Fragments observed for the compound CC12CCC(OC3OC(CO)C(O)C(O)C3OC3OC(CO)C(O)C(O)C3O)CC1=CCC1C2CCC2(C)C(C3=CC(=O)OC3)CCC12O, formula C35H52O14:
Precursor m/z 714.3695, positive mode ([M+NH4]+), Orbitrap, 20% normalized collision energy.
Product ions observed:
85.0281	18	C4H5O2+
127.0385	12	C6H7O3+
145.0493	45	C6H9O4+
163.0601	20	C6H11O5+
325.1151	9
337.2166	57	C23H29O2+
355.2269	100	C23H31O3+
373.2373	47	C23H33O4+
